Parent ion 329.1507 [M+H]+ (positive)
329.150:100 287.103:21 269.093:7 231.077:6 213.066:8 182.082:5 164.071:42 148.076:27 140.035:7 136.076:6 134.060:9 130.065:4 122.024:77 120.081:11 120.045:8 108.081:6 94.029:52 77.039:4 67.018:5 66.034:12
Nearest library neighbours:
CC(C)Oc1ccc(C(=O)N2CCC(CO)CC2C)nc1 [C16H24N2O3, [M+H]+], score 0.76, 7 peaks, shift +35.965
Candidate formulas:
C16H25O5P (-1.6 ppm), C18H20N2O4 (+3.4 ppm), C18H20F4O (-4.9 ppm); 50 CHNOPSFCl formulas within 10 ppm
Molecular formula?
C18H20N2O4
Peak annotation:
287.103 C15H15N2O4+; 164.071 C9H10NO2+; 148.076 C9H10NO+; 122.024 C6H4NO2+; 94.029 C5H4NO+
Propose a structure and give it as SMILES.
CC(C)n1ccc(C(=O)Nc2ccccc2OC2COC2)cc1=O
Instrument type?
Bruker timsTOF Pro 2
Collision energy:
20/40/60 eV combined
CCS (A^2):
171.7
